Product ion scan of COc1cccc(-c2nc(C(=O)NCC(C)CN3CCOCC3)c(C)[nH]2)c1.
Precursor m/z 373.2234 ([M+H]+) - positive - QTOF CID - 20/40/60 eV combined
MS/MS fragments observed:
|质荷比|相对强度|归属|
|---|---|---|
|160.077|10||
|200.060|6||
|214.099|17|C12H12N3O+|
|215.083|100|C12H11N2O2+|
|286.156|38|C16H20N3O2+|
|373.225|73|C20H29N4O3+|
CCS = 197.5
